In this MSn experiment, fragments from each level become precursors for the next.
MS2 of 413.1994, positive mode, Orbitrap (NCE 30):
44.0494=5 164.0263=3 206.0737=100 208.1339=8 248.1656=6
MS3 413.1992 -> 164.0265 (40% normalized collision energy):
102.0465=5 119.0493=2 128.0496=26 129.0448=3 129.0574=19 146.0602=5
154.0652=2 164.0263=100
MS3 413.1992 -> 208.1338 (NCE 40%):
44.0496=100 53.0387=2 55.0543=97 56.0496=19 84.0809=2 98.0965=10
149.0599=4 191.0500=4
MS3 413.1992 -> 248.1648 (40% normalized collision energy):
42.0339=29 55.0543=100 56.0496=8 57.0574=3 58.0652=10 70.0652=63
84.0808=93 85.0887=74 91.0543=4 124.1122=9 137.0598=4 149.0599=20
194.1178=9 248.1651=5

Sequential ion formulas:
C24H30ClN2O2+ -(C15H23NO2)-> C9H7ClN+
C24H30ClN2O2+ -(C12H12ClN)-> C12H18NO2+
C24H30ClN2O2+ -(C9H8ClN)-> C15H22NO2+
Which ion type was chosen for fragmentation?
[M+H]+
What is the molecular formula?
C24H29ClN2O2
Classification:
Indoles
Please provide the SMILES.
CC(C)(Cc1c[nH]c2ccc(Cl)cc12)NCCOc1ccccc1OCC1CC1
